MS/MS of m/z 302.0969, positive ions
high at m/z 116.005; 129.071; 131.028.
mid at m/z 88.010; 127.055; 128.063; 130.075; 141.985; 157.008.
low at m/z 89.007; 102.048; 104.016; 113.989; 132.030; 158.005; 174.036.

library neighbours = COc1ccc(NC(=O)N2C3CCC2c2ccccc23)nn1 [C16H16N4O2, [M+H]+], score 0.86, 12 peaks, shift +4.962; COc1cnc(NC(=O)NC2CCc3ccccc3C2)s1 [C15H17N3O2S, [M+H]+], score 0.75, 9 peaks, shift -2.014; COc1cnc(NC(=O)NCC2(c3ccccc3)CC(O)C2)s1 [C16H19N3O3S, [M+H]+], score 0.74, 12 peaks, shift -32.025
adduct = [M+H]+
neutral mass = 301.0885
formula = C15H15N3O2S
smiles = COc1cnc(NC(=O)N2C3CCC2c2ccccc23)s1
name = N-(5-methoxy-1,3-thiazol-2-yl)-11-azatricyclo[6.2.1.0,2,7]undeca-2,4,6-triene-11-carboxamide
instrument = Bruker timsTOF Pro 2
collision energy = 40 eV
